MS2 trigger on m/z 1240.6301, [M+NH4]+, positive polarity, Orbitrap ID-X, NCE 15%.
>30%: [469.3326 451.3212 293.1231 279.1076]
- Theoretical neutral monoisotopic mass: 1222.5982
- Give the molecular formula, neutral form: C58H94O27
- Top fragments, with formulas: 293.1231 C12H21O8+, 279.1076 C11H19O8+
- State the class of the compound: Prenol lipids / Terpene glycosides
- What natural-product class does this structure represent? Terpenoids; Triterpenoids
- In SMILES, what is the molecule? OC1C(OC2C(OC(=O)C34CCC(C)(C)CC3C3=CCC5C6(C)CC(O)C(OC7OC(CO)C(O)C(O)C7O)C(C)(CO)C6C(O)CC5(C)C3(C)CC4)OCC(O)C2O)OC(C)C(OC2OCC(O)C(OC3OC(C)C(O)C(O)C3O)C2O)C1O
- What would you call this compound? Mi-saponin A
- Where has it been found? Madhuca longifolia, Mimusops elengi, Argania spinosa, Mimusops laurifolia
